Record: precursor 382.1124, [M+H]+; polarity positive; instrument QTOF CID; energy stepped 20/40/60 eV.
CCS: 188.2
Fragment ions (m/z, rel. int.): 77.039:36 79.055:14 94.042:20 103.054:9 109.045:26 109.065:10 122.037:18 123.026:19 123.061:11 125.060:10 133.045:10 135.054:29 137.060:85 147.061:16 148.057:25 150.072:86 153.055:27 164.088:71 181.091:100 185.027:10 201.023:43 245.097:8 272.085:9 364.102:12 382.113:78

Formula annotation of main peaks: 164.088 C10H11FN+; 150.072 C9H9FN+; 148.057 C9H7FN+; 109.045 C7H6F+; 77.039 C6H5+
What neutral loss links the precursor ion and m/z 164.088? C8H10O5S
What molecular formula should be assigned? C18H20FNO5S
Structure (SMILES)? COc1ccc(S(=O)(=O)N2CCOC(c3ccc(F)cc3)C2)cc1OC
Any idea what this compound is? 4-(3,4-dimethoxybenzenesulfonyl)-2-(4-fluorophenyl)morpholine
